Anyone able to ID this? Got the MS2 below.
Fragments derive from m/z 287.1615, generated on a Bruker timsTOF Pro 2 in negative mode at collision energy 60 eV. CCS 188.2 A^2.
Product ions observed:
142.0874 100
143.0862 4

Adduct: [M-H]-. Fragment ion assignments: 142.0874 C7H12NO2-. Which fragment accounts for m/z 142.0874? C7H12NO2-. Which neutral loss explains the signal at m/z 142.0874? C6H11NO3. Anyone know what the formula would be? C13H24N2O5. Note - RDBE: 3. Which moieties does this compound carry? carboxylic acid; methoxy; urea; piperidine. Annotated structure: COCC(COC)NC(=O)N1CC(C)CC(C(=O)O)C1.
